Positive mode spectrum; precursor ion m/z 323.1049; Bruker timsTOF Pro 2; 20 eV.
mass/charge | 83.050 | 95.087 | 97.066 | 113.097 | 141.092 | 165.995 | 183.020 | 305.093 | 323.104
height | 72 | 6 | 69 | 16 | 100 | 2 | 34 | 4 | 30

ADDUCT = [M+H]+
FORMULA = C13H17F3N2O2S
FRAGMENTS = 183.020 C5H6F3N2S+, 141.092 C8H13O2+, 113.097 C7H13O+, 97.066 C6H9O+, 83.050 C5H7O+
SMILES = s1cc(C(F)(F)F)nc1CNC(=O)C(C)C1CCOCC1
